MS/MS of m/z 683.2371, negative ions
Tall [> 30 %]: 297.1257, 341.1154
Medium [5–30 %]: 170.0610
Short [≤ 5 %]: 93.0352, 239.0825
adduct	[2M-H]-
formula	C18H18N2O5
smiles	O=C(O)CC1COCCN1C(=O)c1ccc(Oc2ccccc2)nc1
name	2-[4-(6-phenoxypyridine-3-carbonyl)morpholin-3-yl]acetic acid
instrument	Bruker timsTOF Pro 2
collision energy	20/40/60 eV combined
ccs	248.3
